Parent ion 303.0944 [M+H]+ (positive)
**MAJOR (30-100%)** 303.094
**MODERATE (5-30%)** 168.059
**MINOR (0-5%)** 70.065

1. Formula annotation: C11H18N4O2S2
2. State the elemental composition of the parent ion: C11H19N4O2S2+
3. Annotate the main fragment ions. 168.059 C7H10N3S+; 70.065 C4H8N+
4. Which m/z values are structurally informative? 70.065 = pyrrolinium (proline/pyrrolidine immonium)
5. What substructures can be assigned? sulfonamide; pyrrolidine
6. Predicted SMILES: Cc1nsc(N2CCC(N(C)S(=O)(=O)C3CC3)C2)n1
7. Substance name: N-methyl-N-[1-(3-methyl-1,2,4-thiadiazol-5-yl)pyrrolidin-3-yl]cyclopropanesulfonamide
8. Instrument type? Orbitrap ID-X
9. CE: NCE 20%
